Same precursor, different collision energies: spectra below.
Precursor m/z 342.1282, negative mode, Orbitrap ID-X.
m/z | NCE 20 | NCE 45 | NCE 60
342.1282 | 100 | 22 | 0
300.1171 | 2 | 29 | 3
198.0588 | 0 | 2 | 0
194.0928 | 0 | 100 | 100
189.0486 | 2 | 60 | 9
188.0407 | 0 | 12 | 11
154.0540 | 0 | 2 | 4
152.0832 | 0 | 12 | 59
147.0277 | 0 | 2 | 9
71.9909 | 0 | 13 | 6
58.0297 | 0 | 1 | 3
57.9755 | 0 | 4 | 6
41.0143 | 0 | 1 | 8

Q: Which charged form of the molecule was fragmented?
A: [M-H]-
Q: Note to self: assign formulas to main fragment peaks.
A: 300.1171 C16H18N3OS-, 189.0486 C10H9N2S-, 188.0407 C10H8N2S-
Q: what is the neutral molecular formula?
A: C18H21N3O2S
Q: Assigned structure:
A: CC(=O)N1CCC(C(=O)Nc2nc(-c3ccccc3C)cs2)CC1
